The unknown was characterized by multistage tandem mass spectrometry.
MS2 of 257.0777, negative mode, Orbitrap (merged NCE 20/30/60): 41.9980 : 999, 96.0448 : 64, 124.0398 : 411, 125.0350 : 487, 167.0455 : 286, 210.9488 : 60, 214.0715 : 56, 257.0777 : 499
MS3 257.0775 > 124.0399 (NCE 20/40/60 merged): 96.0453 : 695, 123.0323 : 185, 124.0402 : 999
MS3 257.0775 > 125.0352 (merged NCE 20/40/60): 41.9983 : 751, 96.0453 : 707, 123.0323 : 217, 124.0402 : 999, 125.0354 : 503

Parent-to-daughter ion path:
C10H13N2O6- -(C4H7NO4)-> C6H6NO2-
C10H13N2O6- -(C5H8O4)-> C5H5N2O2-
1. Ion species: [M-H]-
2. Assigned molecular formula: C10H14N2O6
3. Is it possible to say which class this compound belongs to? Nucleosides, nucleotides, and analogues / Pyrimidine nucleosides
4. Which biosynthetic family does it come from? Carbohydrates; Nucleosides; Pyrimidine nucleos(t)ides
5. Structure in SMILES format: Cc1cn(C2OC(CO)C(O)C2O)c(=O)[nH]c1=O
6. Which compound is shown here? 5-Methyluridine
7. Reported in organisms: Ctenodiscus crispatus
